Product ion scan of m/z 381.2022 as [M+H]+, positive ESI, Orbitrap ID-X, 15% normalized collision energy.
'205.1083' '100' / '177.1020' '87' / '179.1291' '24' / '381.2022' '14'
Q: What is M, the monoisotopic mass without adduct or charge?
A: 380.1961
Q: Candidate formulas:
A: C25H26F2O (-0.7 ppm), C14H29ClN6O4 (+2.7 ppm), C20H24N6O2 (-3.0 ppm); 32 CHNOPSFCl formulas within 5 ppm
Q: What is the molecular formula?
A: C20H24N6O2
Q: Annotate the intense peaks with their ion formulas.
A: 205.1083 C10H13N4O+, 179.1291 C9H15N4+, 177.1020 C10H13N2O+
Q: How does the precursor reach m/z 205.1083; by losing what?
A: C10H12N2O
Q: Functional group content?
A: lactam, urea, benzene ring, piperidine, pyrimidine
Q: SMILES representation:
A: O=C(Nc1ccccc1N1CCCC1=O)NC1CCCN(c2ncccn2)C1
